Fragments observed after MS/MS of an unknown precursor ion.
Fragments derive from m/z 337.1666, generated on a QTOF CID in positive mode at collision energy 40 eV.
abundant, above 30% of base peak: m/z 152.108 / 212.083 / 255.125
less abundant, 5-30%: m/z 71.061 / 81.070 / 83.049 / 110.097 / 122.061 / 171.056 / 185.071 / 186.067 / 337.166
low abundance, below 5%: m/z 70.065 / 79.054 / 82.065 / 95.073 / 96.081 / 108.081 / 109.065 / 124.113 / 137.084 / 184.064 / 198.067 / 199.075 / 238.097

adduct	[M+H]+
formula	C19H20N4O2
smiles	CC1CC1C(=O)N1CCN(c2ncnc3c2oc2ccccc23)CC1
